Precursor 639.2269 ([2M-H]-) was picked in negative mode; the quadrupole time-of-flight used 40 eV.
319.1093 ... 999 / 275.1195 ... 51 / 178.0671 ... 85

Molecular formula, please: C16H17FN2O4
Major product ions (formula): 178.0671 C10H9FNO-
Tentative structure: O=C(O)C1CCN(C(=O)c2cc(N3CCCC3=O)ccc2F)C1
Compound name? 1-[2-fluoro-5-(2-oxopyrrolidin-1-yl)benzoyl]pyrrolidine-3-carboxylic acid
